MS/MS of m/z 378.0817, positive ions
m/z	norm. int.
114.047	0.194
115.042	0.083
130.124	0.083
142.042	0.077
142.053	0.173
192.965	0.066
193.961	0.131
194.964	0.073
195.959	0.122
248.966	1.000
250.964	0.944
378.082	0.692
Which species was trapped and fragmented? [M+H]+. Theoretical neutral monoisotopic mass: 377.0739. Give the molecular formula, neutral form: C17H20BrN3O2. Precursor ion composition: C17H21BrN3O2+. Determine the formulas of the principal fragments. 248.966 C10H6BrN2O+, 142.053 C9H6N2+, 130.124 C7H16NO+. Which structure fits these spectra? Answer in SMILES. CCN(CC1CCOC1)C(=O)c1[nH]nc(-c2ccccc2)c1Br. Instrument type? Bruker timsTOF Pro 2. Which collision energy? stepped 20/40/60 eV. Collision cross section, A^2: 178.6.
